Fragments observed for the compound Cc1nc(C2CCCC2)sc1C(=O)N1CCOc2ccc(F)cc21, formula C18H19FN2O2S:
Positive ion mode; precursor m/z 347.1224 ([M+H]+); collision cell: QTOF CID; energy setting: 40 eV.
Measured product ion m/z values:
(347.123; 1.00);
(194.064; 0.91);
(167.077; 0.20);
(319.093; 0.19);
(166.069; 0.18);
(113.043; 0.16);
(223.091; 0.16);
(96.082; 0.12);
(291.097; 0.07);
(152.051; 0.04);
(70.996; 0.03);
(132.081; 0.02)
